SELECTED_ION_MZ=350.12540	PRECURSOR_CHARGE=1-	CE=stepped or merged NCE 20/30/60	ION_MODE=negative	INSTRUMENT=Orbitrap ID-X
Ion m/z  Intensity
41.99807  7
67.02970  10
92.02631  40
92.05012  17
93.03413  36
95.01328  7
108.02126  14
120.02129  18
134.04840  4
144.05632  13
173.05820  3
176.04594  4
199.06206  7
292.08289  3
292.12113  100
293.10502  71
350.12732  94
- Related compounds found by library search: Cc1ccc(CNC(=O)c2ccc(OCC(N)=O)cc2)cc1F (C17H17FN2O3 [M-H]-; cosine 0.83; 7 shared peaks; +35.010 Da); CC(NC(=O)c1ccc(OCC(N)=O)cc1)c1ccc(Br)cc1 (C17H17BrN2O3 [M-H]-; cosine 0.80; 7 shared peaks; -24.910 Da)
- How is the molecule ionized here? [M-H]-
- Formula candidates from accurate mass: C18H25NO2S2 (0.0 ppm), C18H17N5O3 (-1.3 ppm), C17H21NO7 (+2.5 ppm); 34 CHNOPSFCl formulas within 5 ppm
- Identify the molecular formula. C18H17N5O3
- Top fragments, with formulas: 293.10502 C16H13N4O2-; 199.06206 C10H7N4O-; 144.05632 C8H6N3-; 134.04840 C7H6N2O-; 93.03413 C6H5O-; 92.05012 C6H6N-; 67.02970 C3H3N2-; 41.99807 CNO-
- Diagnostic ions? 41.99807 = cyanate
- Putative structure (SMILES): c1cncn1-c1cc(CNC(=O)c2ccc(OCC(N)=O)cc2)ccn1
